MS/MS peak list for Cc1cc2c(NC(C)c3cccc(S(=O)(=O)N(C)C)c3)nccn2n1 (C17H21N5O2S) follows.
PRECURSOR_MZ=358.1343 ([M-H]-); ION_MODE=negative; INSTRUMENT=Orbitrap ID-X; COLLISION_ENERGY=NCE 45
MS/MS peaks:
above 30% of base peak | 108.012 / 147.067 / 299.061
5-30% | 63.962 / 64.970 / 106.041 / 132.056 / 146.072 / 173.083 / 235.099 / 250.122 / 253.109
below 5% | 91.030 / 141.001 / 251.094
